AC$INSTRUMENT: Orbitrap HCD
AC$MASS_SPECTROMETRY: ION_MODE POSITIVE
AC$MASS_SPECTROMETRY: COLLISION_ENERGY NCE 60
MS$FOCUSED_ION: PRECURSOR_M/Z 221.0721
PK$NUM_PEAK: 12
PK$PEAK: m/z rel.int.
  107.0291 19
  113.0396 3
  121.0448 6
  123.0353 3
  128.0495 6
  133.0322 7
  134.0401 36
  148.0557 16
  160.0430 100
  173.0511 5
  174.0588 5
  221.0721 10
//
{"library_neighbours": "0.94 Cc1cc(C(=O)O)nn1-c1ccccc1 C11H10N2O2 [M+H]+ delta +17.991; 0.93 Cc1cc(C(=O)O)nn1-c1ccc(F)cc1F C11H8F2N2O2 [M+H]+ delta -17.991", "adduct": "[M+H]+", "neutral_mass": "220.0648", "candidate_formulas": "C11H9FN2O2 (+0.1 ppm), C12H13O2P (-2.2 ppm), C13H13ClO (-3.0 ppm), C6H10ClFN6 (+4.0 ppm), C6H12F4N2S (-4.1 ppm); 6 CHNOPSFCl formulas within 5 ppm", "formula": "C11H9FN2O2", "fragments": "174.0588 C10H7FN2+; 173.0511 C10H6FN2+; 160.0430 C9H5FN2+", "groups": "carboxylic acid; benzene ring; pyrazole; aryl fluoride", "smiles": "Cc1cc(C(=O)O)nn1-c1ccc(F)cc1"}
